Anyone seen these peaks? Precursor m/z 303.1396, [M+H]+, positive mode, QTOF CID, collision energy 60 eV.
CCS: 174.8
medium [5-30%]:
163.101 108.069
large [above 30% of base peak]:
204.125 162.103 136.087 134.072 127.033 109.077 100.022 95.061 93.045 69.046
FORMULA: C14H18N6S
PRECURSOR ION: C14H19N6S+
FRAGMENTS: 162.103 C9H12N3+, 136.087 C7H10N3+, 93.045 C5H5N2+
SMILES: Cc1nccc(N2CCN(c3nc(C4CC4)ns3)CC2)n1
